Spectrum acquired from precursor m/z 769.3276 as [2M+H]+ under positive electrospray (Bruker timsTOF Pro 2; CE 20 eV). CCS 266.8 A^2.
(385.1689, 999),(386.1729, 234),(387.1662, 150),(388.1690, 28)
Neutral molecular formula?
C22H25ClN2O2
Precursor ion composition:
C44H51Cl2N4O4+
